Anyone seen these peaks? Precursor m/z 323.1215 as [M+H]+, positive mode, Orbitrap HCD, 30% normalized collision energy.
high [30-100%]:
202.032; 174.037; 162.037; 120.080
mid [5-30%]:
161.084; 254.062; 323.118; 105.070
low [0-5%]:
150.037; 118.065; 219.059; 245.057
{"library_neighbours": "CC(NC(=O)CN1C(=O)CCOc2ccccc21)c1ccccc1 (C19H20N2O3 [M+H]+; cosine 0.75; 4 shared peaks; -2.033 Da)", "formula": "C19H18N2OS", "smiles": "Cn1cc(SCC(=O)N2CCc3ccccc32)c2ccccc21"}
